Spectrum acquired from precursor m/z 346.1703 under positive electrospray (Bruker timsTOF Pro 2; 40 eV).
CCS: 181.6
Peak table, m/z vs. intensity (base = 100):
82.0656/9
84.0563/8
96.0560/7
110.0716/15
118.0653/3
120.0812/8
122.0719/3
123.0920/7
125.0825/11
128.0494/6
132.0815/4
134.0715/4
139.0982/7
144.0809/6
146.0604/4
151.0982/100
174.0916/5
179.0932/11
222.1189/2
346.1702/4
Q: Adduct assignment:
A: [M+H]+
Q: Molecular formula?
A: C17H23N5OS
Q: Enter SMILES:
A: c1cccc(NC(=O)C2Cn3c(C)nnc3CN2C)c1CCSC
